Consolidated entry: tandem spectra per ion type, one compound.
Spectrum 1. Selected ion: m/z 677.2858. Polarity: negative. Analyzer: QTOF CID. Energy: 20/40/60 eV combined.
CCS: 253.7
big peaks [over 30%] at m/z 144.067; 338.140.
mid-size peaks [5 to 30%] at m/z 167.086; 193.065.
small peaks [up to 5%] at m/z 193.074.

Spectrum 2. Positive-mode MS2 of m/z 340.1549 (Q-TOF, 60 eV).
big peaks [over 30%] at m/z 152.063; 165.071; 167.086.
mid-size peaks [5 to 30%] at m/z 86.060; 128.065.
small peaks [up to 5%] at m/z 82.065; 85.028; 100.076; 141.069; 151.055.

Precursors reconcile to 339.1465 from 677.2858 as [2M-H]-, 339.1476 from 340.1549 as [M+H]+.
formula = C20H21NO4
fragments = from the [M+H]+ precursor, 167.086 C13H11+, 165.071 C13H9+, 152.063 C12H8+, 151.055 C12H7+, 86.060 C4H8NO+
smiles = c1(-c2ccccc2)ccc(CC(=O)N2CCOC(CC(=O)O)C2)cc1
